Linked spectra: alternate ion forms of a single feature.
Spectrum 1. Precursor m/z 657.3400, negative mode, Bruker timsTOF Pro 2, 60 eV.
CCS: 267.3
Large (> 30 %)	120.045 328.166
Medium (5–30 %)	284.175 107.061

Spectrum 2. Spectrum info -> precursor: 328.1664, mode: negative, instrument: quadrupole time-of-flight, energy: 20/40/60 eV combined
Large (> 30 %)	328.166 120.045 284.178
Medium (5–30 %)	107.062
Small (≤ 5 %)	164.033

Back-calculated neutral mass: 329.1736 from 657.3400 as [2M-H]-; 329.1737 from 328.1664 as [M-H]-.
1. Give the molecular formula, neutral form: C18H23N3O3
2. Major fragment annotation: from the [2M-H]- precursor, 328.166 C18H22N3O3-; 284.175 C17H22N3O-; 120.045 C7H6NO-; 107.061 C6H7N2-
3. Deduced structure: Cc1nn(C(C)(C)C)cc1C(C)NC(=O)c1cccc(C(=O)O)c1
4. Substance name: 3-{[1-(1-tert-butyl-3-methyl-1H-pyrazol-4-yl)ethyl]carbamoyl}benzoic acid
